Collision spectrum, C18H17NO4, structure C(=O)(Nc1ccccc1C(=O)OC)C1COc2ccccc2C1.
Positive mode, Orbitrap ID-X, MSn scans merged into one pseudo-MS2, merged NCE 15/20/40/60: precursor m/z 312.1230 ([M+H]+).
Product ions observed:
[55.0178, 16%] C3H3O+|[65.0385, 12%] C5H5+|[92.0493, 10%] C6H6N+|[105.0696, 38%] C8H9+|[120.0442, 23%] C7H6NO+|[133.0646, 17%] C9H9O+|[174.0548, 92%] C10H8NO2+|[280.0967, 100%] C17H14NO3+
